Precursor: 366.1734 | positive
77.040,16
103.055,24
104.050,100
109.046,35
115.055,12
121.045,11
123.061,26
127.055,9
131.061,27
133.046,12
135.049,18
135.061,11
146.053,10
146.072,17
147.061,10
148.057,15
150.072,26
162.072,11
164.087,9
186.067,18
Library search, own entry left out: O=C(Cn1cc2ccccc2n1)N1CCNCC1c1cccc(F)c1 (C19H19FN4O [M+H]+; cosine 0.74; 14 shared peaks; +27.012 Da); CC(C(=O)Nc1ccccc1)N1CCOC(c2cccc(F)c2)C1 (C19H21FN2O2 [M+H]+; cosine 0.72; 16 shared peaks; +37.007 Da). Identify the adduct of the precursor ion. [M+H]+. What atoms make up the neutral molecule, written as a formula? C20H20FN5O. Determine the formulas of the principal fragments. 186.067 C10H8N3O+, 150.072 C9H9FN+, 148.057 C9H7FN+, 135.061 C9H8F+, 135.049 C8H6FN+, 133.046 C9H6F+, 123.061 C8H8F+, 109.046 C7H6F+. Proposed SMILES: O=C(Cn1cnc(-c2ccccc2)n1)N1CCNCC1c1cccc(F)c1. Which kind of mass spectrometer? Bruker timsTOF Pro 2. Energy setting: 60 eV. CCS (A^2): 192.0.
